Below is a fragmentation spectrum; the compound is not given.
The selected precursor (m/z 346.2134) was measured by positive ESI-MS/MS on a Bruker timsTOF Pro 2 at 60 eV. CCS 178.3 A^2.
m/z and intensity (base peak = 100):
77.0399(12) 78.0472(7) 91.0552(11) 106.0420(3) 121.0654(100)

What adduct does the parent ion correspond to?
[M+H]+
Assign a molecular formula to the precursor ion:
C19H28N3O3+
Major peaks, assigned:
121.0654 C8H9O+, 91.0552 C7H7+, 77.0399 C6H5+
The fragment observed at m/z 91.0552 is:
C7H7+
From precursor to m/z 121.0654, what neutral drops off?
C11H19N3O2
Which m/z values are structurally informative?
121.0654 = methoxybenzyl, 91.0552 = benzyl/tropylium, 77.0399 = phenyl
What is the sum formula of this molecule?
C19H27N3O3
Write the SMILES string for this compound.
COc1ccc(COCC(O)CN2CCC(c3cn[nH]c3)CC2)cc1
